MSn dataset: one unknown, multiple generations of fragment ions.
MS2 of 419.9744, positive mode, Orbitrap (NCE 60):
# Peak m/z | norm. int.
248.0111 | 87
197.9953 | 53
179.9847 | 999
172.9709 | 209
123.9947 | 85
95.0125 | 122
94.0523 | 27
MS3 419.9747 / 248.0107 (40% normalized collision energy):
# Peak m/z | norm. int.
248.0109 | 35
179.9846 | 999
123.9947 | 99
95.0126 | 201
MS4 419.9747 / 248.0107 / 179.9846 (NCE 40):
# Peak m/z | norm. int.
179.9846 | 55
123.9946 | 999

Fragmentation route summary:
C17H12BrClN3O3+, minus C5H5BrN2 gives C12H7ClNO3+, minus C4H4O gives C8H3ClNO2+
Q: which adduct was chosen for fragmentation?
[M+H]+
Formula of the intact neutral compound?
C17H11BrClN3O3
Suggested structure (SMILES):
O=C(Nc1ccc(Cl)cc1C(=O)Nc1ccc(Br)cn1)c1ccco1
